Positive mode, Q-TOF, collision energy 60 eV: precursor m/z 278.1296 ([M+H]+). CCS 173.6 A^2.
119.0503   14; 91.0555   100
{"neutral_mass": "277.1215", "formula": "C17H15N3O", "groups": "amide; benzene ring; pyrazole", "smiles": "Cc1ccc(C(=O)Nc2c[nH]nc2-c2ccccc2)cc1", "name": "4-methyl-N-(3-phenyl-1H-pyrazol-4-yl)benzamide"}
